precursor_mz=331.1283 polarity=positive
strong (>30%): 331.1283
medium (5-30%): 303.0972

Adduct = [M+H]+
Formula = C17H18N2O5
Fragments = 303.0972 C15H15N2O5+
Rdbe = 10
Smiles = CCOc1cn(C)c(C(=O)NCc2ccc3c(c2)OCO3)cc1=O
Instrument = Orbitrap ID-X
Collision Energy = 20% (normalized)
